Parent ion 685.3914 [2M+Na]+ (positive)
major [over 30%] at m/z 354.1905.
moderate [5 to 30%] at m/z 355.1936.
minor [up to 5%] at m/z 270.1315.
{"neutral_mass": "331.2008", "formula": "C17H25N5O2", "fragments": "354.1905 C17H25N5NaO2+", "instrument": "Bruker timsTOF Pro 2", "collision_energy": "stepped 20/40/60 eV", "ccs": "248.8"}
